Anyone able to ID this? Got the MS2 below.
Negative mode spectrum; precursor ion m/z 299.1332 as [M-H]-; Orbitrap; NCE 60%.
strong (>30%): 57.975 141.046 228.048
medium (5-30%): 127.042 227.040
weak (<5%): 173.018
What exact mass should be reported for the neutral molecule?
300.1409
Formula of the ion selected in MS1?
C16H19N4S-
Main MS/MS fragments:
228.048 C11H8N4S-, 227.040 C11H7N4S-
Fragment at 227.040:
C11H7N4S-
Interpret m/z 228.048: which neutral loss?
C5H11
Composition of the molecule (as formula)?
C16H20N4S
Equivalents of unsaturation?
9
Which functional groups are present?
thioether, benzene ring, indole
Structure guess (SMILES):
CC(C)CCSc1nnc(-c2c[nH]c3ccccc23)n1C
